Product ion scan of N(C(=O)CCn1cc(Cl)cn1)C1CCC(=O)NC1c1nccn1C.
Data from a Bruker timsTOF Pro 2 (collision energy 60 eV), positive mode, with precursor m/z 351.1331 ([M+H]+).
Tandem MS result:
ProductMz,Relative
83.060,0.45
95.061,0.39
96.068,0.37
97.076,0.11
109.077,0.24
121.077,0.08
123.056,0.07
123.092,0.33
124.088,0.26
133.076,0.21
136.087,0.37
148.087,0.07
150.103,1.00
161.072,0.10
178.098,0.69
186.103,0.08
